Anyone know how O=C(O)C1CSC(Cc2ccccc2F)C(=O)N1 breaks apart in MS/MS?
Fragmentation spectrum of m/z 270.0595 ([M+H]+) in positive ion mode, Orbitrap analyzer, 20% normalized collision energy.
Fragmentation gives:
strong (>30%): 153.0167 242.0642 270.0591
medium (5-30%): 138.0712 196.0589 224.0538 225.0378
weak (<5%): 73.0283 76.0214 179.0324
